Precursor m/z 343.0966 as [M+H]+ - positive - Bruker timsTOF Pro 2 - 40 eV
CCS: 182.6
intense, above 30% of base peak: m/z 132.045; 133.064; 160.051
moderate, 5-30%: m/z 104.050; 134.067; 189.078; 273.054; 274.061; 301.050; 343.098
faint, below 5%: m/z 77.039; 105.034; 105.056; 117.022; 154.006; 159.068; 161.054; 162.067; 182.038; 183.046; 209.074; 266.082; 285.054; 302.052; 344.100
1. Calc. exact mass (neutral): 342.0884
2. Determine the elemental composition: C17H15ClN4O2
3. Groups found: amide, benzene ring, aryl chloride
4. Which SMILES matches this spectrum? CC1CN(C(=O)c2ccc3c(c2)nnn3C)c2cccc(Cl)c2O1
